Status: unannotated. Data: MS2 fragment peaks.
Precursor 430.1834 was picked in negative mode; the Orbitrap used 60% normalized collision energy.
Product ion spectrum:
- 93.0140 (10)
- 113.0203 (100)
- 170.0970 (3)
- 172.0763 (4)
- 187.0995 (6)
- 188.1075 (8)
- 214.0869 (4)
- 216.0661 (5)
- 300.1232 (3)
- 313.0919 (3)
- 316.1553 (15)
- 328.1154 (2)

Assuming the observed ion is [M-H]-, M is 430.1834 + 1.0073 = 431.1907 Da.
65 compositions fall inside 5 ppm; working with C24H27F2NO4 (-0.3 ppm; RDBE 11).
Annotated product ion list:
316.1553 C18H22NO4-, loss of C6H4F2
188.1075 C12H14NO-, loss of C12H12F2O3
187.0995 C12H13NO-, loss of C12H13F2O3
113.0203 C6H3F2-, loss of C18H23NO4
93.0140 C6H2F-, loss of C18H24FNO4
Explained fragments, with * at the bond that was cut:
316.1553 *C1C(C(=O)OCC2CCCO2)=C(C)NC2=C1C(=O)CC(C)(C)C2
188.1075 *C1=C(C)NC2=C(C(=O)CC(C)(C)C2)C1*
187.0995 *C1=C(C)NC2=C(C(=O)CC(C)(C)C2)C1*
113.0203 *c1ccc(F)c(F)c1
It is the C24H27F2NO4 compound drawn as CC1=C(C(=O)OCC2CCCO2)C(c2ccc(F)c(F)c2)C2=C(CC(C)(C)CC2=O)N1.
